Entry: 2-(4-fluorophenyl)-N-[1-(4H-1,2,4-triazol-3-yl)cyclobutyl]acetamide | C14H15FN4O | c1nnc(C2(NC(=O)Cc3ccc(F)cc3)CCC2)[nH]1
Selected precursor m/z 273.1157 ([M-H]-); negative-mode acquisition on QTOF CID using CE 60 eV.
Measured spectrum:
68.025;57|92.024;2|105.031;4|109.052;100|120.056;29|134.038;3|137.081;4|137.084;3
CCS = 167.2
